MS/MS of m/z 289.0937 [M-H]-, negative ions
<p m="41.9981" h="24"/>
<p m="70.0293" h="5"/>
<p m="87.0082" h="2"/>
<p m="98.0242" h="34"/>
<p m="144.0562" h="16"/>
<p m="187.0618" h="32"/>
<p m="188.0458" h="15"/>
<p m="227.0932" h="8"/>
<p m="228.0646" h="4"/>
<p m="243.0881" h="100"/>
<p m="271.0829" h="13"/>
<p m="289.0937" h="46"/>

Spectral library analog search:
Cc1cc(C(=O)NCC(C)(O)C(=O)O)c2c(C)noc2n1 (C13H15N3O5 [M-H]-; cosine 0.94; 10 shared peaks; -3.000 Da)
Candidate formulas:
C13H14N4O4 (-1.8 ppm), C8H14F4N4O3 (+2.7 ppm), C13H20ClFN2S (-3.4 ppm), C13H17ClF2N2O (+4.2 ppm); 17 CHNOPSFCl formulas within 5 ppm
What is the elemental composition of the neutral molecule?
C13H14N4O4
In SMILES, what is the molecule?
CC(O)(CNC(=O)c1ccc(-n2ccnc2)nc1)C(=O)O
MS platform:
Orbitrap ID-X
Which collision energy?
NCE 30%
